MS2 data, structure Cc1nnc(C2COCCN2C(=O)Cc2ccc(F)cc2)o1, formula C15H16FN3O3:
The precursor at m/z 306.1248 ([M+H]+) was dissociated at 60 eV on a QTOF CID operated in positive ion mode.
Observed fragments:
109.0452: 91 "C7H6F+"
86.0603: 100 "C4H8NO+"
85.0406: 19 "C3H5N2O+"
83.0306: 9
83.0264: 3
68.0514: 2 "C4H6N+"
CCS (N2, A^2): 166.1
